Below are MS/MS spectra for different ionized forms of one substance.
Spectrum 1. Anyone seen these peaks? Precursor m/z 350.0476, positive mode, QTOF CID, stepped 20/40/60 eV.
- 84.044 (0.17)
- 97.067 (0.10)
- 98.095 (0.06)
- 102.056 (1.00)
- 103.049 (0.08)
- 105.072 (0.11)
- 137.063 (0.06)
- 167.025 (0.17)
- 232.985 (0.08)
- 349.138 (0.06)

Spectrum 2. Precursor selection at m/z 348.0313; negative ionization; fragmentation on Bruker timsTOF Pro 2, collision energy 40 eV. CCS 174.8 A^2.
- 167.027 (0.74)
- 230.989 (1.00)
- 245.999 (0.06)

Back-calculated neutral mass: 349.0403 from 350.0476 as [M+H]+; 349.0386 from 348.0313 as [M-H]-.
FORMULA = C13H16ClNO6S
FRAGMENTS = from the [M+H]+ precursor, 167.025 C9H8ClO+; 102.056 C4H8NO2+; 84.044 C4H6NO+
SMILES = CC1Cc2cc(S(=O)(=O)NC(C(=O)O)C(C)O)cc(Cl)c2O1
